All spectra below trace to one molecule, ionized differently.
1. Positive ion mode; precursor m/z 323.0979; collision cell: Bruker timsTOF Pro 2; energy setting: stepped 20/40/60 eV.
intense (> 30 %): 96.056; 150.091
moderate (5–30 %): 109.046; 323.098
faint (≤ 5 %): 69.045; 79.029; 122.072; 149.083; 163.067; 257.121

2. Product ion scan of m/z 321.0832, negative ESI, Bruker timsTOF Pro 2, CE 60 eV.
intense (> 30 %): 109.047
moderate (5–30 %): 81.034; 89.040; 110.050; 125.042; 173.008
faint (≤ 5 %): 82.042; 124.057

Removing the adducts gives 322.0906 from 323.0979 as [M+H]+; 322.0905 from 321.0832 as [M-H]-.
{"formula": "C14H15FN4O2S", "fragments": "from the [M+H]+ precursor, 109.046 C7H6F+", "name": "N-[1-(3-cyanopropyl)-1H-pyrazol-3-yl]-3-fluoro-5-methylbenzene-1-sulfonamide", "smiles": "Cc1cc(F)cc(S(=O)(=O)Nc2ccn(CCCC#N)n2)c1"}
